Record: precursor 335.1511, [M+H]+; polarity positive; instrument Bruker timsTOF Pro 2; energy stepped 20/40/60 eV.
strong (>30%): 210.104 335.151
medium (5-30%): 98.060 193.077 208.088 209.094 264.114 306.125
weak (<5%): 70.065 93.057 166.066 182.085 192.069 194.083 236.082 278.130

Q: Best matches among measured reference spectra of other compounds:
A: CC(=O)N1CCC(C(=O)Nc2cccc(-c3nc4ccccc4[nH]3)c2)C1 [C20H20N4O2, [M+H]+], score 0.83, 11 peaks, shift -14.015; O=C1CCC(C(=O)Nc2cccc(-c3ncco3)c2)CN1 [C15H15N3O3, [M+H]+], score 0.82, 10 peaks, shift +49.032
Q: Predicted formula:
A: C19H18N4O2
Q: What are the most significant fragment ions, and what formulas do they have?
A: 306.125 C18H16N3O2+; 210.104 C13H12N3+; 98.060 C5H8NO+
Q: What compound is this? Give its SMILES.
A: O=C1CCC(C(=O)Nc2ccc(-n3ncc4ccccc43)cc2)CN1
